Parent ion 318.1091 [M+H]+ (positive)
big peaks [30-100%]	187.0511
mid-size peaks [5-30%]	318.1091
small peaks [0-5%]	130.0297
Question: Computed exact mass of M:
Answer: 317.1012
Question: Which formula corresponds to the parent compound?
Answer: C15H15N3O5
Question: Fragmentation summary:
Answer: 187.0511 C10H7N2O2+
Question: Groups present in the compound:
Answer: carboxylic acid; amide; benzene ring; morpholine
Question: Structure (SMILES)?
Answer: Cc1noc(-c2ccccc2C(=O)N2CCOC(C(=O)O)C2)n1
Question: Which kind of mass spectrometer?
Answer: Bruker timsTOF Pro 2
Question: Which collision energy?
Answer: 20 eV
Question: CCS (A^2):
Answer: 163.0
